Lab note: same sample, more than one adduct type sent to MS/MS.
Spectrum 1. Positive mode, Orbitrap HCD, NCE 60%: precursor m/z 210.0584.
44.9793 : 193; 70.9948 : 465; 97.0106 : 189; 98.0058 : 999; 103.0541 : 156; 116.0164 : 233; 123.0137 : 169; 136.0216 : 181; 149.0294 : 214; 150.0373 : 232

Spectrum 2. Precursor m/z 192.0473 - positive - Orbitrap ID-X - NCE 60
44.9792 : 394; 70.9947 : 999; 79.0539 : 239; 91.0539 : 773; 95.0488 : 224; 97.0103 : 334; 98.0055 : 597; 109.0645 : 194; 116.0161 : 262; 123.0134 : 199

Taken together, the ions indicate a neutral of 209.0511 from 210.0584 as [M+H]+, 209.0506 from 192.0473 as [M+H-H2O]+.
1. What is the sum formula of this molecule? C10H11NO2S
2. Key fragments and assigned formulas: from the [M+H-H2O]+ precursor, 123.0134 C6H5NS+; 98.0055 C4H4NS+; 95.0488 C6H7O+; 91.0539 C7H7+; 79.0539 C6H7+
3. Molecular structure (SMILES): O=C(O)C1C2CCC1(c1cscn1)C2
